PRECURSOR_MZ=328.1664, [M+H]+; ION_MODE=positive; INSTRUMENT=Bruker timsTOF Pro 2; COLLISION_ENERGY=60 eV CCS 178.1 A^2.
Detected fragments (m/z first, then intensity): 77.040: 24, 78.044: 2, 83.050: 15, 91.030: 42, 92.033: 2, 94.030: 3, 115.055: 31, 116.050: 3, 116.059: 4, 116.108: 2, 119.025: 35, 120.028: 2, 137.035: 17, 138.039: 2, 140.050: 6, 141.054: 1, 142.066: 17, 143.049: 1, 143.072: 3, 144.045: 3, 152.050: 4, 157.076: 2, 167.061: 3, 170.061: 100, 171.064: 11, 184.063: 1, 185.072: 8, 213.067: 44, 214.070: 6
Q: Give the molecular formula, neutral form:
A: C18H21N3O3
Q: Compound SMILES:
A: C1CC(CN(C)C(=O)Nc2cccc(Oc3ccccc3)n2)CO1
